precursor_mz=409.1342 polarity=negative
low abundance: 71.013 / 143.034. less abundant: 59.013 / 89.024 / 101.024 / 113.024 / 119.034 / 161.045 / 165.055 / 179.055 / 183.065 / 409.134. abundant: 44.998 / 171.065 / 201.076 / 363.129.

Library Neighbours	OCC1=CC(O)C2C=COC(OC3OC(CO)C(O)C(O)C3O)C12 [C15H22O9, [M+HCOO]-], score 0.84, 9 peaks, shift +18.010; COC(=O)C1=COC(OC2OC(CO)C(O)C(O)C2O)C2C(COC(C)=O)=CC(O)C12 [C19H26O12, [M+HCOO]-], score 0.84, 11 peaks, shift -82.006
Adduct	[M+HCOO]-
Formula	C15H24O10
Fragments	363.129 C15H23O10-, 201.076 C9H13O5-, 183.065 C9H11O4-, 171.065 C8H11O4-, 44.998 CHO2-
Smiles	OCC1OC(OC2OCCC3C(O)C4OC4(CO)C23)C(O)C(O)C1O
Name	Dihydrocatalpol
Instrument	Orbitrap ID-X
Collision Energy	NCE 20%
